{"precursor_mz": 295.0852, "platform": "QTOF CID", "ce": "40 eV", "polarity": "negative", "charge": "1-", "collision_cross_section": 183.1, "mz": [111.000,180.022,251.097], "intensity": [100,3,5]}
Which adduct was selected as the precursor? [M-H]-
Q: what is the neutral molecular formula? C14H17ClN2O3
Elemental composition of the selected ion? C14H16ClN2O3-
Notes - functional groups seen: carboxylic acid, amide, tertiary amine, benzene ring, aryl chloride
Identify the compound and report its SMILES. O=C(O)CN1CCCN(C(=O)c2ccc(Cl)cc2)CC1
